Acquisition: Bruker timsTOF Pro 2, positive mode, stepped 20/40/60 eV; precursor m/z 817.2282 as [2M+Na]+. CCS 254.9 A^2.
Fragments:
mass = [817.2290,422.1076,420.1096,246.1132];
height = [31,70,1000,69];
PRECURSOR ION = C42H40Cl2N6NaO6+
FORMULA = C21H20ClN3O3
SMILES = CC1(O)CCCN(C(=O)c2ccccc2-c2nc(-c3cccc(Cl)c3)no2)C1
